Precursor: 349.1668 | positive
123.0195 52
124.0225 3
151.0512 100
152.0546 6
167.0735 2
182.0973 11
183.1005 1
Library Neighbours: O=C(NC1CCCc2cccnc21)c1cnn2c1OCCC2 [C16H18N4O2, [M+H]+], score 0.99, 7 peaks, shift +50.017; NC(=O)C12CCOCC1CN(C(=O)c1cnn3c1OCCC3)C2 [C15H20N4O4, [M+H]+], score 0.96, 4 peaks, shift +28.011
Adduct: [M+H]+
Formula: C20H20N4O2
Fragments: 182.0973 C13H12N+, 151.0512 C7H7N2O2+, 123.0195 C5H3N2O2+
Smiles: O=C(NC(Cc1ccccc1)c1ccccn1)c1cnn2c1OCCC2
Instrument: Bruker timsTOF Pro 2
Collision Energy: 40 eV
Ccs: 180.5
